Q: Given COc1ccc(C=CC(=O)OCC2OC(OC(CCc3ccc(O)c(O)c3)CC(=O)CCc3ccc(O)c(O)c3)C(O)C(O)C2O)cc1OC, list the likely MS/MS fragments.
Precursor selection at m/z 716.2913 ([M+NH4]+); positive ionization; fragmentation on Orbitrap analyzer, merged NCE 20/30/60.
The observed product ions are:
Intense [> 30 %]: m/z 191.070 [C11H11O3+]
Moderate [5–30 %]: m/z 148.052 [C9H8O2+]	163.075 [C10H11O2+]	353.123 [C17H21O8+]
Faint [≤ 5 %]: m/z 149.060 [C9H9O2+]	160.052 [C10H8O2+]	176.047 [C10H8O3+]	335.113 [C17H19O7+]
